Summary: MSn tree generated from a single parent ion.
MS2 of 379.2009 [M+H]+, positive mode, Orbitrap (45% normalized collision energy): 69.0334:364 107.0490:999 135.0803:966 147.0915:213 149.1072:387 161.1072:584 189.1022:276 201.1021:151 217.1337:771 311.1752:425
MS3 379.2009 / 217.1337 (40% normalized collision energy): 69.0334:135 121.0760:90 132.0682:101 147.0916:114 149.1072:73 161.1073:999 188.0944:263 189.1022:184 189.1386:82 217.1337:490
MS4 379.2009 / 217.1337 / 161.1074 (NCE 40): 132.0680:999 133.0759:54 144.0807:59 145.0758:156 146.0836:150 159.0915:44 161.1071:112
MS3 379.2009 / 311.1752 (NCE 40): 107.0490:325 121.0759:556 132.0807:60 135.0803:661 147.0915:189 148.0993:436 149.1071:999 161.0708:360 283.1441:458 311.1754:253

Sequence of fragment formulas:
C23H27N2O3+, minus C10H10O2 gives C13H17N2O+, minus C3H4O gives C10H13N2+
C23H27N2O3+, minus C4H4O gives C19H23N2O2+
Which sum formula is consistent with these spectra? C23H26N2O3. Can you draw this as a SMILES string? CCOc1ccc(CC(=O)Nc2ccc3c(c2)CCCN3C(=O)C2CC2)cc1.
